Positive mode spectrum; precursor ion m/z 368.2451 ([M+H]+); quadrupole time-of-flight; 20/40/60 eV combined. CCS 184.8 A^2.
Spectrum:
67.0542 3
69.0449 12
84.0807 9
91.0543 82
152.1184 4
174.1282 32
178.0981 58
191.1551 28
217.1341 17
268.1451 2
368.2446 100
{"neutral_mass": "367.2372", "precursor_ion": "C21H30N5O+", "fragments": "178.0981 C9H12N3O+; 174.1282 C12H16N+; 91.0543 C7H7+", "diagnostic_ions": "91.0543 = benzyl/tropylium, 84.0807 = tetrahydropyridinium (piperidine type)", "formula": "C21H29N5O", "rdbe": "10", "groups": "tertiary amine, urea, benzene ring, piperidine, imidazole", "smiles": "O=C(NC1CCCN(Cc2ccccc2)C1)NC1CCCC1n1ccnc1"}
